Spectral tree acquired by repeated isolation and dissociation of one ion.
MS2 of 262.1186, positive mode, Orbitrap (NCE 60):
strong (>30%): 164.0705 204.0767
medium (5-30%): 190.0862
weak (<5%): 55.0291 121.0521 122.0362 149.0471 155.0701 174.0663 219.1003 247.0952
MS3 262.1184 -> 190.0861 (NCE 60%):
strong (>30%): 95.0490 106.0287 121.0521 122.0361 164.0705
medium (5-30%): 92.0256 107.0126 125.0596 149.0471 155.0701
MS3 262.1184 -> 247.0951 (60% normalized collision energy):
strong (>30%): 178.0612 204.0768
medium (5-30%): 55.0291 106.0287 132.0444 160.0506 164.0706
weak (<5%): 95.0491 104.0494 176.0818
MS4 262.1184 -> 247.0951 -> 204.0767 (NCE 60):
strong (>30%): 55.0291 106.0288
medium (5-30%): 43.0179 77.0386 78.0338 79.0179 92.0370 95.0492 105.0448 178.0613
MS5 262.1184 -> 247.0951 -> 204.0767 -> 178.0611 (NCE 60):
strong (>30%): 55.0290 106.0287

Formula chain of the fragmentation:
C13H16N3O3+ -(CH3)-> C12H13N3O3+ -(C2H3O)-> C10H10N3O2+ -(C2H2)-> C8H8N3O2+
{"adduct": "[M+H]+", "formula": "C13H15N3O3", "smiles": "COc1cc(OC)cc(-c2nnc3n2CCOC3)c1"}
